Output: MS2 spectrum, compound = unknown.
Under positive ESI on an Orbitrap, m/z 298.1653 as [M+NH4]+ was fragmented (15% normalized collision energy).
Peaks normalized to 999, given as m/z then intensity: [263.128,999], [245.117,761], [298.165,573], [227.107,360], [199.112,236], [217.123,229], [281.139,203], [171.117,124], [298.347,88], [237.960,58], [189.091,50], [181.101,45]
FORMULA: C15H20O5
CLASS: Lipids and lipid-like molecules > Prenol lipids > Terpene lactones
SMILES: C=C1C(=O)OC2C1C(O)CC1(C)C(O)CCC(C=O)C21
REPORTED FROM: Centaurea zuccariniana
